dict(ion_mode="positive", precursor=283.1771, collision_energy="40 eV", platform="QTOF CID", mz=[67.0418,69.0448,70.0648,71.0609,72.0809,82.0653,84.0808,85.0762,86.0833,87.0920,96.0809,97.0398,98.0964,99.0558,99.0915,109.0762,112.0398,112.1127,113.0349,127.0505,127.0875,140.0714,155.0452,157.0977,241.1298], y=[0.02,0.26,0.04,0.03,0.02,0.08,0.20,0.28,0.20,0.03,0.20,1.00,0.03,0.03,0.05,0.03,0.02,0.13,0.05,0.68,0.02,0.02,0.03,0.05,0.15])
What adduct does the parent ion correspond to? [M+H]+
Mass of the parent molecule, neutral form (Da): 282.1692
PRECURSOR_FORMULA: C13H23N4O3+
For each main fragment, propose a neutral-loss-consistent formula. 127.0505 C5H7N2O2+, 97.0398 C4H5N2O+, 85.0762 C4H9N2+
Annotate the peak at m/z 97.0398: C4H5N2O+
What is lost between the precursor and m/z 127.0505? C8H16N2O
So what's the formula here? C13H22N4O3
Index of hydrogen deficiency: 5
Which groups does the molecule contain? amide; tertiary amine; pyrrolidine
2D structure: Cc1noc(COCC(=O)N2CC(C)C(N(C)C)C2)n1
Identify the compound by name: 1-[3-(dimethylamino)-4-methylpyrrolidin-1-yl]-2-[(3-methyl-1,2,4-oxadiazol-5-yl)methoxy]ethan-1-one
